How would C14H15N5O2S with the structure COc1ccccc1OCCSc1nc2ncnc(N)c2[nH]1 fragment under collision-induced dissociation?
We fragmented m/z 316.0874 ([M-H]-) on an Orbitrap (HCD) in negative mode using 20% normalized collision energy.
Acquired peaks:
{"mass_to_charge": [108.0211, 123.0444, 192.0340, 316.0864],
 "y": [0.12, 1.00, 0.73, 0.04]}
